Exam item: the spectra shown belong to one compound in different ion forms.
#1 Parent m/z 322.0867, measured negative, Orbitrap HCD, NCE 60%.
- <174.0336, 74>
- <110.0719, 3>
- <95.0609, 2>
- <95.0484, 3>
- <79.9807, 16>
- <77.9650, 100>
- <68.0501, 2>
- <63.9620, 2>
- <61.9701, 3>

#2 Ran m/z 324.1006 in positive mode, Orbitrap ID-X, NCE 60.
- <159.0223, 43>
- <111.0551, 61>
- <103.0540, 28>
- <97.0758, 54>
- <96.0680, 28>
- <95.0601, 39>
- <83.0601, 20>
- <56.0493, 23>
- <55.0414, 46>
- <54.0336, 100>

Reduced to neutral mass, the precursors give 323.0940 from 322.0867 as [M-H]-, 323.0933 from 324.1006 as [M+H]+.
Q: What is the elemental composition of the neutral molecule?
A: C14H17N3O4S
Q: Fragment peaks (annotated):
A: from the [M-H]- precursor, 174.0336 C5H8N3O2S-, 79.9807 H2NO2S-, 77.9650 NO2S-
Q: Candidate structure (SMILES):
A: Cc1cnn(C)c1S(=O)(=O)NCC(C(=O)O)c1ccccc1
